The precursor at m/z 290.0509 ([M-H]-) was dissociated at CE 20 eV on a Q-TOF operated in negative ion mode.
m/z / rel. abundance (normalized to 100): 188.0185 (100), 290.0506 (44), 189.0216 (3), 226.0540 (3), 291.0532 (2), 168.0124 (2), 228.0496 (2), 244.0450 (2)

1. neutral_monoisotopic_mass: 291.0577
2. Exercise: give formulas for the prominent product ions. 188.0185 C7H7FNO2S-
3. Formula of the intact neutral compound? C11H14FNO5S
4. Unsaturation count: 5
5. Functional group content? carboxylic acid; alcohol; sulfonamide; benzene ring; aryl fluoride
6. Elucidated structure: Cc1cccc(S(=O)(=O)NCC(C)(O)C(=O)O)c1F
